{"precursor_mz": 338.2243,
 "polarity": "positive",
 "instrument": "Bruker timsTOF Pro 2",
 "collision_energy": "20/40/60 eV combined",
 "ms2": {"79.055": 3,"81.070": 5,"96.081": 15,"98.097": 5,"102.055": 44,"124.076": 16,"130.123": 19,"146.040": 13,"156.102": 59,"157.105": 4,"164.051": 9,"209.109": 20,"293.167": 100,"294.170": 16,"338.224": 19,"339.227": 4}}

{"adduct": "[M+H]+", "neutral_mass": "337.2166", "precursor_ion": "C18H29FN3O2+", "fragments": "293.167 C16H22FN2O2+, 209.109 C11H14FN2O+, 156.102 C8H14NO2+, 130.123 C7H16NO+, 124.076 C7H10NO+", "neutral_losses": "C2H7N (dimethylamine or ethylamine) to 293.167", "formula": "C18H28FN3O2", "rdbe": "6", "groups": "methoxy, tertiary amine, urea, benzene ring, piperidine, aryl fluoride", "name": "N-[2-(dimethylamino)-2-(4-fluorophenyl)ethyl]-3-(methoxymethyl)piperidine-1-carboxamide", "smiles": "COCC1CCCN(C(=O)NCC(c2ccc(F)cc2)N(C)C)C1"}
